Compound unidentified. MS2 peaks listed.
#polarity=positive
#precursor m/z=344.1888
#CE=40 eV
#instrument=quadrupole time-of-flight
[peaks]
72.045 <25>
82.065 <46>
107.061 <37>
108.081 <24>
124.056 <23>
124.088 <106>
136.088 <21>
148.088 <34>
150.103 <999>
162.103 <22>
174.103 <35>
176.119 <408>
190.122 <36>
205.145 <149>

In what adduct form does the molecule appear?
[M+H]+
What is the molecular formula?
C18H22FN5O
Annotation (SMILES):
C1CN(CC(=O)Nc2ccc(F)cc2)CCN1c1ncc(C)c(C)n1
